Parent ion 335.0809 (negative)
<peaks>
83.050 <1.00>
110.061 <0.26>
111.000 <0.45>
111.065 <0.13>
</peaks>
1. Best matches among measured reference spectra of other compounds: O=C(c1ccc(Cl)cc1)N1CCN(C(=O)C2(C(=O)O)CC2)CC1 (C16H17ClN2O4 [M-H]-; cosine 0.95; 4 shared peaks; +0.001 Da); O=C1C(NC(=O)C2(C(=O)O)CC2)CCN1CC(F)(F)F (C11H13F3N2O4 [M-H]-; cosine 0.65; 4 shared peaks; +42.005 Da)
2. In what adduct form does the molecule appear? [M+HCOO]-
3. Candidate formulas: C13H14N4O2S (-3.6 ppm), C11H13F3N4S (+4.8 ppm), C16H18OS2 (+9.6 ppm); 52 CHNOPSFCl formulas within 10 ppm
4. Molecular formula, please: C13H14N4O2S
5. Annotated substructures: carboxylic acid; pyridine; piperidine
6. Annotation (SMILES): s1c(-c2ccccn2)nnc1N1CCCC(C(=O)O)C1
7. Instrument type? Bruker timsTOF Pro 2
8. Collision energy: 60 eV
9. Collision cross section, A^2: 190.8
